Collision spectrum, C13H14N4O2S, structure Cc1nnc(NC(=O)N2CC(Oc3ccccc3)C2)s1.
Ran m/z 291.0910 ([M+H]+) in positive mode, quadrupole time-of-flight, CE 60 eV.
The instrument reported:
tall, > 30 %: 77.039 / 79.055 / 107.050 / 142.008
medium, 5–30 %: 69.009 / 85.970 / 99.002 / 100.981 / 103.055 / 105.070
short, ≤ 5 %: 82.030 / 131.050
CCS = 172.4
